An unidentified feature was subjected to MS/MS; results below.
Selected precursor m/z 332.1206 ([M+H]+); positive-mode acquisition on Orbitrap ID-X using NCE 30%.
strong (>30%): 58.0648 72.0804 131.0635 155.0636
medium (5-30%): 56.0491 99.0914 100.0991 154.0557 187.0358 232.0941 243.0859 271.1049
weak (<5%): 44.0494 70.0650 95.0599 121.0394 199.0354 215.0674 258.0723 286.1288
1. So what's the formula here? C12H21N5O2S2
2. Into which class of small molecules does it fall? Azoles / Thiazoles
3. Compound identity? Axid Ar
4. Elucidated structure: CNC(=C[N+](=O)[O-])NCCSCc1csc(CN(C)C)n1
